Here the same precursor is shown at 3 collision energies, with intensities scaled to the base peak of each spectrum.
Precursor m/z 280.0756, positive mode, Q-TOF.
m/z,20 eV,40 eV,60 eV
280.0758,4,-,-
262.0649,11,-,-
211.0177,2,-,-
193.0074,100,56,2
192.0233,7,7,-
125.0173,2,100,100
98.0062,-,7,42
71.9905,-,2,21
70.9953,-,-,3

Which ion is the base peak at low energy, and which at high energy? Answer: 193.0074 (C8H5N2O2S+) and 125.0173 (C5H5N2S+), respectively.
Q: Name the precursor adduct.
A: [M+H]+
Q: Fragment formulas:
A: 262.0649 C12H12N3O2S+; 193.0074 C8H5N2O2S+; 125.0173 C5H5N2S+
Q: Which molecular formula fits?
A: C12H13N3O3S
Q: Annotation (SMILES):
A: C=CC(CO)NC(=O)c1cnc2sc(C)cn2c1=O
